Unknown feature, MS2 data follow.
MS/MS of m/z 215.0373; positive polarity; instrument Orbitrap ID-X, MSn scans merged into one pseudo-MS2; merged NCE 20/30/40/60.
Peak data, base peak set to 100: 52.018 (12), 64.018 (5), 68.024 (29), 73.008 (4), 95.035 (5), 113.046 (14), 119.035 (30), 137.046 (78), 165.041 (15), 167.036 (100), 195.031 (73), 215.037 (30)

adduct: [M+H]+
neutral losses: FH (hydrogen fluoride) to 195.031
formula: C7H4F2N4O2
groups: carboxylic acid; pyrimidine
smiles: O=C(O)c1cnc2ncnn2c1C(F)F
